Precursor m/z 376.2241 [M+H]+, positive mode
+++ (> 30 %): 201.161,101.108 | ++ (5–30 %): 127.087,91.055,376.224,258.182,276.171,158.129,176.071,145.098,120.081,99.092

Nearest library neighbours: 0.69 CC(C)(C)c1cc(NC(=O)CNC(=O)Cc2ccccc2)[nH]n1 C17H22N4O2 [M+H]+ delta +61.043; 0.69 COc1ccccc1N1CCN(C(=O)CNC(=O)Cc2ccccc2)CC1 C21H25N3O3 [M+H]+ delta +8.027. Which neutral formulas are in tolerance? C20H35ClFNS (+1.5 ppm), C18H34NO5P (-1.7 ppm), C19H34ClNO4 (-2.2 ppm), C20H29N3O4 (+2.7 ppm), C16H25N9O2 (+9.9 ppm); 40 CHNOPSFCl formulas within 10 ppm. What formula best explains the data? C20H29N3O4. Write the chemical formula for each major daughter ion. 201.161 C10H21N2O2+, 127.087 C6H11N2O+, 101.108 C5H13N2+. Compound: 2-methylpropyl 4-[2-(2-phenylacetamido)acetyl]-1,4-diazepane-1-carboxylate. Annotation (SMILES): CC(C)COC(=O)N1CCCN(C(=O)CNC(=O)Cc2ccccc2)CC1. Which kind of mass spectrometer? Bruker timsTOF Pro 2. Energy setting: 20/40/60 eV combined. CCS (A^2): 186.6.
